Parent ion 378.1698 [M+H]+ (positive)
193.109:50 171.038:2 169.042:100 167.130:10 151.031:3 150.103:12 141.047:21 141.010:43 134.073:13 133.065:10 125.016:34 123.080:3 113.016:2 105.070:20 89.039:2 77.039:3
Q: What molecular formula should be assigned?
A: C18H24ClN5O2
Q: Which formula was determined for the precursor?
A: C18H25ClN5O2+
Q: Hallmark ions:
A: 125.016 = chlorobenzyl, 77.039 = phenyl
Q: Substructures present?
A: urea, benzene ring, piperidine, aryl chloride
Q: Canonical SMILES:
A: CCOc1cc(Cl)ccc1CNC(=O)N1CCC(c2nncn2C)CC1
Q: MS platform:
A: Bruker timsTOF Pro 2
Q: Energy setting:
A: 40 eV
Q: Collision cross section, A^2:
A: 180.7
